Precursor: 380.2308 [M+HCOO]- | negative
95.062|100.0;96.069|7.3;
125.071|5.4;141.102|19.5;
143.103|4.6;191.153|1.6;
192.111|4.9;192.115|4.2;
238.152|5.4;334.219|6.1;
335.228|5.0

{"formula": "C17H29N5O2", "precursor_ion": "C18H30N5O4-", "fragments": "141.102 C7H13N2O-; 96.069 C5H8N2-; 95.062 C5H7N2-", "rdbe": "6", "smiles": "C(C(C)CNC(=O)NC1CCN(C(C)=O)CC1)n1nc(C)cc1C", "name": "1-(1-acetylpiperidin-4-yl)-3-[3-(3,5-dimethyl-1H-pyrazol-1-yl)-2-methylpropyl]urea", "instrument": "Bruker timsTOF Pro 2", "collision_energy": "40 eV", "ccs": "200.3"}
